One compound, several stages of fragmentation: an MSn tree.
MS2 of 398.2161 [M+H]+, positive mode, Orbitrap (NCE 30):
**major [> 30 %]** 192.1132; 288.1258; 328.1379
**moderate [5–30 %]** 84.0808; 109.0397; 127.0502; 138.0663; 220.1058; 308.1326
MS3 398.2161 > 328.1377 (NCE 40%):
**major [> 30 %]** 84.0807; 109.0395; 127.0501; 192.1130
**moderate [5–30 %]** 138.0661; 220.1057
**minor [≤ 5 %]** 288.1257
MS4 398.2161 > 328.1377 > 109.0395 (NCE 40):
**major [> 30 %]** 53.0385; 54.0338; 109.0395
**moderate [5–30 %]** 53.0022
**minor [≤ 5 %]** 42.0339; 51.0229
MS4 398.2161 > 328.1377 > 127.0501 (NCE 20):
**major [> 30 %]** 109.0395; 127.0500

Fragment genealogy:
C19H27F3N5O+ -(C5H10)-> C14H17F3N5O+ -(C9H12F3N3)-> C5H5N2O+
Question: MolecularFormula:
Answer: C19H26F3N5O
Question: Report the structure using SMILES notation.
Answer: CCC(CC)n1nc(C)cc1C(=O)N1CCCC(n2ccc(C(F)(F)F)n2)C1
Question: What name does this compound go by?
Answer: 1-[3-methyl-1-(pentan-3-yl)-1H-pyrazole-5-carbonyl]-3-[3-(trifluoromethyl)-1H-pyrazol-1-yl]piperidine
